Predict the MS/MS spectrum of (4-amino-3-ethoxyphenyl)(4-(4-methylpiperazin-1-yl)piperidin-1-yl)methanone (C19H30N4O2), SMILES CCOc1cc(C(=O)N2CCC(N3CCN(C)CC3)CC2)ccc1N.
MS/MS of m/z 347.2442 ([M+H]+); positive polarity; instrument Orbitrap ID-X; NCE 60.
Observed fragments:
> 30 %: 164.0706 [C9H10NO2+], 136.0391 [C7H6NO2+]
5–30 %: 108.0441 [C6H6NO+]
≤ 5 %: 136.0756 [C8H10NO+], 80.0491 [C5H6N+], 135.0314 [C7H5NO2+]
